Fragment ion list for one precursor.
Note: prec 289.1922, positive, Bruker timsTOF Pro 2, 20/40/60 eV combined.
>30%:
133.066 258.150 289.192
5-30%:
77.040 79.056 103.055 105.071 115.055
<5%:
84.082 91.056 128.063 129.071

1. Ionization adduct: [M+H]+
2. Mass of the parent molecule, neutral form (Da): 288.1838
3. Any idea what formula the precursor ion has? C17H25N2O2+
4. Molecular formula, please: C17H24N2O2
5. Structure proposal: CNCC1CCCN1C(=O)CC1OCCc2ccccc21
